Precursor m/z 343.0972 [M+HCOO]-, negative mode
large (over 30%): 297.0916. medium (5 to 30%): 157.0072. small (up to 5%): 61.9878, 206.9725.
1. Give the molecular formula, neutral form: C13H18N2O4S
2. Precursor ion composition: C14H19N2O6S-
3. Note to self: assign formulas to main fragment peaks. 297.0916 C13H17N2O4S-, 157.0072 C5H5N2O2S-
4. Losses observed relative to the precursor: CH2O2 (formic acid from the adduct) to 297.0916
5. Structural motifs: carboxylic acid; sulfonamide; pyridine
6. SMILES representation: O=C(O)C1CCC(CNS(=O)(=O)c2cccnc2)CC1
7. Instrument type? Orbitrap ID-X
8. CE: NCE 20%
